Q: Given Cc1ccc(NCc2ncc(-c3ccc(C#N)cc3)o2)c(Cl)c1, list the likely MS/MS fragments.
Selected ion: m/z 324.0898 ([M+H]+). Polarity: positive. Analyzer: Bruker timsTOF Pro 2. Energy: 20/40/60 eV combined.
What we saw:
77.0396; 22
101.0394; 93
102.0354; 74
128.0503; 1000
130.0312; 93
154.0425; 70
183.0563; 820
324.0909; 46
